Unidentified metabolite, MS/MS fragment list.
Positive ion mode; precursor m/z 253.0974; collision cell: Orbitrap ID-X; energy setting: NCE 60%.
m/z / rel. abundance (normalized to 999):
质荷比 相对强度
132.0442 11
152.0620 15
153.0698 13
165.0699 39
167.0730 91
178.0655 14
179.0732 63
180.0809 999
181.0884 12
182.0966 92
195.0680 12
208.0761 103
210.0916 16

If [M+H]+ is correct, the neutral compound is 253.0974 - 1.0073 = 252.0901 Da.
With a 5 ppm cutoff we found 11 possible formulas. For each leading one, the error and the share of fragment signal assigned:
C7H14ClFN6O -0.2 ppm, 10%
C6H14FN6O2P +0.5 ppm, 100%
C15H12N2O2 +1.0 ppm, 100%
C7H13F5N2O2 +1.6 ppm, 8%
C7H16N4O4S +3.6 ppm, 13%
Parsimony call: C15H12N2O2 (+1.0 ppm, RDBE 11) beats C6H14FN6O2P, which covers the fragments equally but needs more heteroatom kinds.
Fragments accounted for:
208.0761 C14H10NO+, loss of formamide (or NH3 + CO) (CH3NO)
182.0966 C13H12N+, loss of C2HNO2
180.0809 C13H10N+, loss of C2H3NO2
179.0732 C13H9N+, loss of C2H4NO2
167.0730 C12H9N+, loss of C3H4NO2
165.0699 C13H9+, loss of C2H4N2O2
Which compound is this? Oxcarbazepine, C15H12N2O2, SMILES c1cccc2c1CC(=O)c1ccccc1N2C(N)=O.
